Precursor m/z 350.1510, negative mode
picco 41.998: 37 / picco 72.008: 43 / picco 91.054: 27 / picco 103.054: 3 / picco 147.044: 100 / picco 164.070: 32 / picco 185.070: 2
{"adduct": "[M-H]-", "formula": "C20H21N3O3", "fragments": "41.998 CNO-", "smiles": "Cn1cnc2cc(CCC(=O)NC(Cc3ccccc3)C(=O)O)ccc21", "instrument": "Orbitrap ID-X", "collision_energy": "NCE 60"}
